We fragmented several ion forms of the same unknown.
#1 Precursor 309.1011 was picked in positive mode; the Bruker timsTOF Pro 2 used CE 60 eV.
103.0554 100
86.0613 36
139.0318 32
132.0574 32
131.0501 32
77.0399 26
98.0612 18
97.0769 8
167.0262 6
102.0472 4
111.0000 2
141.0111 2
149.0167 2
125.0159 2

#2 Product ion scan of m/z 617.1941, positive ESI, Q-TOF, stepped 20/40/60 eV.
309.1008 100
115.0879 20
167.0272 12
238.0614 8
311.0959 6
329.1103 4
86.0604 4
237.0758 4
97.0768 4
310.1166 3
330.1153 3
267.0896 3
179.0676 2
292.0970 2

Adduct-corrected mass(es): 308.0938 from 309.1011 as [M+H]+, 308.0934 from 617.1941 as [2M+H]+.
{"formula": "C15H17ClN2O3", "fragments": "from the [M+H]+ precursor, 139.0318 C8H8Cl+; 131.0501 C9H7O+; 103.0554 C8H7+; 86.0613 C4H8NO+; 77.0399 C6H5+", "smiles": "O=C1CCN(C(=O)C2COc3ccc(Cl)cc3C2)CCN1"}
